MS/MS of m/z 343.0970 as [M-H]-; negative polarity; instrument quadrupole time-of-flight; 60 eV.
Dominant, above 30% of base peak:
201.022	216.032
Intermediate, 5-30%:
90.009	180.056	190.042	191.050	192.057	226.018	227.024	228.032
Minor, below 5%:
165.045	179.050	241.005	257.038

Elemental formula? C17H17ClN4O2
Proposed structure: Cc1cc(Cl)c2ncc(C#N)c(NCC(=O)N3CCOCC3)c2c1
Can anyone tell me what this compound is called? 8-chloro-6-methyl-4-{[2-(morpholin-4-yl)-2-oxoethyl]amino}quinoline-3-carbonitrile
